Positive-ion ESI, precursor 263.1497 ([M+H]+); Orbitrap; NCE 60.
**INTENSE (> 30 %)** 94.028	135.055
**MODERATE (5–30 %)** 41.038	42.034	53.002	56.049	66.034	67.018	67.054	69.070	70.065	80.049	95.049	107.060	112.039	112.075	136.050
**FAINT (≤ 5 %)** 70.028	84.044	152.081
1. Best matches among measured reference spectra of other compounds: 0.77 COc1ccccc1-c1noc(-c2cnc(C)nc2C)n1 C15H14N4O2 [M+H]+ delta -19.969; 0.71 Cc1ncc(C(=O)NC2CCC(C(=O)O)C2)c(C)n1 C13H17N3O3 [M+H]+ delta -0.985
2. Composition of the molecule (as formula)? C13H18N4O2
3. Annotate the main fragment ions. 135.055 C7H7N2O+; 94.028 C5H4NO+; 67.018 C4H3O+
4. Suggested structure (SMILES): n1cc(C(=O)NC2(CC(N)=O)CCC2)c(C)nc1C
